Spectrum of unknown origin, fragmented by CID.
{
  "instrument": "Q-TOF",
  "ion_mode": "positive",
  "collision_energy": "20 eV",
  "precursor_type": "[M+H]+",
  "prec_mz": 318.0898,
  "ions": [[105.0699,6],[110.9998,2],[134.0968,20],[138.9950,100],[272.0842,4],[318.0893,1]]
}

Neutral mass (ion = [M+H]+): 318.0898 - 1.0073 = 317.0825 Da.
We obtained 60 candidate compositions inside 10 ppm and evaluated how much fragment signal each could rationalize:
C9H16N7O2PS +0.5 ppm, 100%
C13H17FNO5P -1.0 ppm, 100%
C17H16ClNO3 +2.1 ppm, 100%
C16H16NO4P +2.6 ppm, 100%
C11H17ClN5O2P +5.3 ppm, 100%
C17H16ClNO3 or C16H16NO4P? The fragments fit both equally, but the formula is C17H16ClNO3 (+2.1 ppm, RDBE 10).
Sub-formulas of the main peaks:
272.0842 C16H15ClNO+, loss of formic acid (or H2O + CO) (CH2O2)
138.9950 C7H4ClO+, loss of C10H13NO2
134.0968 C9H12N+, loss of C8H5ClO3
105.0699 C8H9+, loss of C9H8ClNO3
Structural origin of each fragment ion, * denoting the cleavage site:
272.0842 *CN(CCc1ccccc1)C(=O)c1ccc(Cl)cc1
138.9950 *C(=O)c1ccc(Cl)cc1
134.0968 *CN(*)CCc1ccccc1
105.0699 *CCc1ccccc1
Conclusion: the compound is O=C(O)CN(CCc1ccccc1)C(=O)c1ccc(Cl)cc1, formula C17H16ClNO3.
